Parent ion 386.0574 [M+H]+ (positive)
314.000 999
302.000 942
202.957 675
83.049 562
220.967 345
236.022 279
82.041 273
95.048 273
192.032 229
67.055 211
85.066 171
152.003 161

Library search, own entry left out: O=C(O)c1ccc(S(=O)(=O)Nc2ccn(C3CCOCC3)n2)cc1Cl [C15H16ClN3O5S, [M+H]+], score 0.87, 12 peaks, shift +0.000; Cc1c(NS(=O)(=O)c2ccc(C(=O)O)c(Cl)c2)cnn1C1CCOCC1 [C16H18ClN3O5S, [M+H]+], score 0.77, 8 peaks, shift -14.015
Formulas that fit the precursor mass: C15H16ClN3O5S (+0.5 ppm), C14H16N3O6PS (+1.0 ppm), C13H18ClFNO7P (+2.0 ppm), C12H15F3N3O4PS (+7.3 ppm), C10H20Cl2F2N3O4P (-9.2 ppm); 184 CHNOPSFCl formulas within 10 ppm
State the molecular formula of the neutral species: C15H16ClN3O5S
Anyone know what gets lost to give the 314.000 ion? C4H8O
Functional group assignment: carboxylic acid; sulfonamide; benzene ring; pyrazole; aryl chloride
2D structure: O=C(O)c1ccc(S(=O)(=O)Nc2ccn(C3CCOCC3)n2)c(Cl)c1
Instrument: Bruker timsTOF Pro 2
CE: 40 eV
CCS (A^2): 184.8
